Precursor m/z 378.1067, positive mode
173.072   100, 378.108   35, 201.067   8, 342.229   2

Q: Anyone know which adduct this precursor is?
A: [M+H]+
Q: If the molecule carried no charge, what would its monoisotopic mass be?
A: 377.0987
Q: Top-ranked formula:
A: C18H14F3N3O3
Q: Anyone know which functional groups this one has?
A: amide, benzene ring, trifluoromethyl
Q: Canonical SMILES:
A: Cn1nc(CC(=O)Nc2cccc(OC(F)(F)F)c2)c2ccccc2c1=O
Q: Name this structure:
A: 2-(3-methyl-4-oxo-3,4-dihydrophthalazin-1-yl)-N-[3-(trifluoromethoxy)phenyl]acetamide
Q: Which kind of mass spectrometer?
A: Bruker timsTOF Pro 2
Q: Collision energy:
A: 20 eV
Q: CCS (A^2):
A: 182.7
